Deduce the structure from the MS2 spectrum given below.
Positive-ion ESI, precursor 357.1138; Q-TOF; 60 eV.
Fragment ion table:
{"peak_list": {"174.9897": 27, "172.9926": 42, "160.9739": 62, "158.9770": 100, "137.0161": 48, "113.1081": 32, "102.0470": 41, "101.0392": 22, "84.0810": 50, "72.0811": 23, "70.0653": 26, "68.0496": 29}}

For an [M+H]+ ion, the uncharged species has mass 357.1138 - 1.0073 = 356.1065 Da.
110 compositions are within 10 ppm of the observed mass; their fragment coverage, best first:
C17H22Cl2N2O2 +1.9 ppm, 82%
C16H22ClN2O3P +2.4 ppm, 82%
C8H17F5N6O2S +3.2 ppm, 82%
C11H19F2N4O5P +1.2 ppm, 78%
Tied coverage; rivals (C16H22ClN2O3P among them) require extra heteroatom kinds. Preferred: C17H22Cl2N2O2, +1.9 ppm, RDBE 7.
Annotated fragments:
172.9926 C8H7Cl2+, loss of C9H16N2O2
158.9770 C7H5Cl2+, loss of C10H18N2O2
137.0161 C8H6Cl+, loss of C9H17ClN2O2
113.1081 C6H13N2+, loss of C11H10Cl2O2
102.0470 C8H6+, loss of C9H17Cl2N2O2
84.0810 C5H10N+, loss of C12H13Cl2NO2
68.0496 C4H6N+, loss of C13H17Cl2NO2
Here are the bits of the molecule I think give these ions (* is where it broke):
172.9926 *CCc1ccc(Cl)cc1Cl
158.9770 *Cc1ccc(Cl)cc1Cl
84.0810 *C(*)N1CCCC1
68.0496 *N1CCCC1
The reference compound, O=C(CCc1ccc(Cl)cc1Cl)N1CC(O)C(N2CCCC2)C1, has the formula C17H22Cl2N2O2.
